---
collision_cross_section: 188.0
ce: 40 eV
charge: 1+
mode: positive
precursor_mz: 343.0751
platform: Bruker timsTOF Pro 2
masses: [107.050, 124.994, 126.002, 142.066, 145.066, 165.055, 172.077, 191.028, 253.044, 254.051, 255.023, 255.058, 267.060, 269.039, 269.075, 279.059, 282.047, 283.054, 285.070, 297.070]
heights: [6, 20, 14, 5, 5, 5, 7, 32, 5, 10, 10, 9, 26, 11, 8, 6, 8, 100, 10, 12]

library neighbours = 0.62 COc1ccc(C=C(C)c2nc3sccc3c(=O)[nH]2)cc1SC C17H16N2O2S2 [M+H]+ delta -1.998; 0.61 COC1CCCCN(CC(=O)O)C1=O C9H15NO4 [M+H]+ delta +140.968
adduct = [M+H]+
neutral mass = 342.0674
formula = C17H14N2O4S
fragments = 297.070 C16H13N2O2S+, 283.054 C15H11N2O2S+, 269.039 C14H9N2O2S+, 267.060 C15H11N2OS+, 191.028 C9H7N2OS+
neutral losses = CH2O2 (formic acid (or H2O + CO)) to 297.070; C2H4O2 (acetic acid) to 283.054
smiles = CC(=Cc1ccc(OCC(=O)O)cc1)c1nc2sccc2c(=O)[nH]1
name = 2-[4-(2-{4-oxo-3H,4H-thieno[2,3-d]pyrimidin-2-yl}prop-1-en-1-yl)phenoxy]acetic acid
